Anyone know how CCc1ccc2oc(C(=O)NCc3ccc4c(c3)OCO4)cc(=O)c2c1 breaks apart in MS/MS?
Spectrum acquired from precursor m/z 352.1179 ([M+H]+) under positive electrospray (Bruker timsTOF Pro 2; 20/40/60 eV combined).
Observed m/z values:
- 352.118, 100
- 135.045, 94
- 175.076, 32
- 77.039, 15
- 147.045, 11
- 150.056, 8
- 79.054, 6
- 105.034, 6
CCS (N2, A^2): 191.8
